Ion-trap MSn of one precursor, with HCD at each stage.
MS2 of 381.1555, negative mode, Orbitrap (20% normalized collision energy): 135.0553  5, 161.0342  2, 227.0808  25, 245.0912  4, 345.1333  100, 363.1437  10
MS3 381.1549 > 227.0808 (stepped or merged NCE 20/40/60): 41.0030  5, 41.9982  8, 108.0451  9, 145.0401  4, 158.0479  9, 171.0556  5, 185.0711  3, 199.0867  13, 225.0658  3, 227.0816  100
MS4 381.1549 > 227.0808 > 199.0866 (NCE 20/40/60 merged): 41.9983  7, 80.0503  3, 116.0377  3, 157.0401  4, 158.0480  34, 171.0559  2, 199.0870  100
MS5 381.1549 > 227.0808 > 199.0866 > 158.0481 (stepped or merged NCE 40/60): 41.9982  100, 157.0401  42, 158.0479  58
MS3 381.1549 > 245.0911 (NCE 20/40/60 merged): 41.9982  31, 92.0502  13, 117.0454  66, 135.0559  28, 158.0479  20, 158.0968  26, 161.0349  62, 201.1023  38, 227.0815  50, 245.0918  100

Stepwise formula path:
C20H21N4O4- -(C7H10N2O2)-> C13H11N2O2- -(CO)-> C12H11N2O- -(C3H5)-> C9H6N2O-
Question: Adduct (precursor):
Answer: [M-H]-
Question: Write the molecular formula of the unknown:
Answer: C20H22N4O4
Question: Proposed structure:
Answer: NC(=O)c1ccccc1NC(=O)CCCCC(=O)Nc1ccccc1C(N)=O
